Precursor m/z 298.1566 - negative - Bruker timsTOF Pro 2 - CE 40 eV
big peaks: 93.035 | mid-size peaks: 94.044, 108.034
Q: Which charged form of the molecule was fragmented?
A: [M-H]-
Q: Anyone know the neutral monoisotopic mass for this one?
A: 299.1634
Q: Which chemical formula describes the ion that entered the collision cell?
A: C17H20N3O2-
Q: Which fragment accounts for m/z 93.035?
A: C6H5O-
Q: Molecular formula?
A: C17H21N3O2
Q: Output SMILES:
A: Cc1cc(C(=O)N2CCC(COc3ccccc3)CC2)[nH]n1
